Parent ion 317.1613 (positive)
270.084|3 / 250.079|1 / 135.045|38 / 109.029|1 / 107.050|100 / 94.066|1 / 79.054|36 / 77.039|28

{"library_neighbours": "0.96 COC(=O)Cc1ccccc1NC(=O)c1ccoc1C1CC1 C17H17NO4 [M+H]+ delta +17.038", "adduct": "[M+H]+", "formula": "C16H20N4O3", "rdbe": "9", "smiles": "COC1CN(C(=O)c2ccoc2C2CC2)CC1c1cn(C)nn1", "instrument": "Bruker timsTOF Pro 2", "collision_energy": "40 eV", "ccs": "172.9"}
